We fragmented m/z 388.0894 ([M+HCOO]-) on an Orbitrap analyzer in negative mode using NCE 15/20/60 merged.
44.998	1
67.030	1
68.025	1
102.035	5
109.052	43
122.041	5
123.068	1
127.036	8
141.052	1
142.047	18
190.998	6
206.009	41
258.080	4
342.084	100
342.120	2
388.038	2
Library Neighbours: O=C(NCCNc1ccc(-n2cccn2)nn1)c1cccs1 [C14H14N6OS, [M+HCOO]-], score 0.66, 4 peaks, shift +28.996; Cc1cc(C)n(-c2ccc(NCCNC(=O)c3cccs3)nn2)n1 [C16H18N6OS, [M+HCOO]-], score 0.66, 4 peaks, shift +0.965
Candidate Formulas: C18H18ClN3S (+0.6 ppm), C13H15F2N5O2S (-0.7 ppm), C14H21Cl2F2NO2 (-1.6 ppm), C14H19FN3O2PS (-2.2 ppm), C8H18F4N3O5P (-2.4 ppm); 38 CHNOPSFCl formulas within 5 ppm
Formula: C13H15F2N5O2S
Precursor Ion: C14H16F2N5O4S-
Fragments: 342.084 C13H14F2N5O2S-; 206.009 C7H6F2NO2S-; 190.998 C7H5F2O2S-; 127.036 C7H5F2-; 109.052 C4H5N4-
Rdbe: 8
Smiles: O=S(=O)(c1cccc(C(F)F)c1)N1CCN(c2ncn[nH]2)CC1
